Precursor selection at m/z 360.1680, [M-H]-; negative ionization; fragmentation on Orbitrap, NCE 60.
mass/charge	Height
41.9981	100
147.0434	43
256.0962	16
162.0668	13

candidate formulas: C17H23N5O4 (+0.8 ppm), C15H31ClF2NO2P (+1.0 ppm), C12H26F3N5O2S (-1.8 ppm), C12H24ClN9O2 (+3.1 ppm), C16H27NO8 (+4.5 ppm); 28 CHNOPSFCl formulas within 5 ppm
formula: C17H23N5O4
precursor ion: C17H22N5O4-
diagnostic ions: 41.9981 = cyanate
smiles: n1c(C)cc(C(=O)N2CCC(NC(=O)OCC)CC2)c2c(=O)[nH]n(C)c12
